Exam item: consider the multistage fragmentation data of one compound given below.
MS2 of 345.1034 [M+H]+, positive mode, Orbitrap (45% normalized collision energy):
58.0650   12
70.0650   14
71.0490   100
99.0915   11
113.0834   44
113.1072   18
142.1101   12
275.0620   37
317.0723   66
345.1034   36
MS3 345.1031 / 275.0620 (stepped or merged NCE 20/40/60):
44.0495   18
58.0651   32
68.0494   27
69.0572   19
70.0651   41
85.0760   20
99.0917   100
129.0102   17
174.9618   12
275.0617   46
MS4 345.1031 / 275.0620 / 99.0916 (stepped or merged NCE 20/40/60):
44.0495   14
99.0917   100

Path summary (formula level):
C15H22ClN2O3S+, minus C4H6O gives C11H16ClN2O2S+, minus C6H5ClO2S gives C5H11N2+
- Empirical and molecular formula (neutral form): C15H21ClN2O3S
- Structure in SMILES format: O=S(=O)(c1cccc(Cl)c1)N1CCCN(C2CCOC2)CC1
